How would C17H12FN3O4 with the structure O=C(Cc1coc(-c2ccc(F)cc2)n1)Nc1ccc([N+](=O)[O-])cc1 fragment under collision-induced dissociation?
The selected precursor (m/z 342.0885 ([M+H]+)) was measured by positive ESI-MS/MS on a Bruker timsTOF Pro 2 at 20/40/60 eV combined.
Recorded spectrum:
342.089; 25% / 204.046; 28% / 176.051; 50% / 148.056; 20% / 139.051; 11% / 123.025; 10% / 121.045; 100% / 101.039; 22%
CCS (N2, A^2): 184.3
